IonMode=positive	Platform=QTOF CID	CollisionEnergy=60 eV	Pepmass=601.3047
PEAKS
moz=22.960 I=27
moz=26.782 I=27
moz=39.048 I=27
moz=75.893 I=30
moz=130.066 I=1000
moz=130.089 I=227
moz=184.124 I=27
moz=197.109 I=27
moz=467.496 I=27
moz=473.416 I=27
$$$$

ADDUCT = [2M+H]+
FORMULA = C17H20N2O3
SMILES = c1cc(CCC(=O)N2CCCCC2C(=O)O)cc2cc[nH]c12
